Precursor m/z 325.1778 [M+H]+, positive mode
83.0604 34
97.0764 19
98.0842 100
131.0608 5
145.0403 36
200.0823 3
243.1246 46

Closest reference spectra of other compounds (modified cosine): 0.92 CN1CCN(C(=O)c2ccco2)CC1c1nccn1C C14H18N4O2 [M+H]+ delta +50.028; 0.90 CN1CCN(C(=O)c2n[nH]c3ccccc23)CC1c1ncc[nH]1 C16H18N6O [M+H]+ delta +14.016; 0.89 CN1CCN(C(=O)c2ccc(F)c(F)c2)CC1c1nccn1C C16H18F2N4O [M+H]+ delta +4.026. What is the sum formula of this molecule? C17H20N6O. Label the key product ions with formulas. 243.1246 C13H15N4O+; 145.0403 C8H5N2O+; 131.0608 C8H7N2+; 98.0842 C5H10N2+; 97.0764 C5H9N2+; 83.0604 C4H7N2+. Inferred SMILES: CN1CCN(C(=O)c2n[nH]c3ccccc23)CC1c1nccn1C. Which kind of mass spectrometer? Bruker timsTOF Pro 2. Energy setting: 40 eV. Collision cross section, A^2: 175.2.
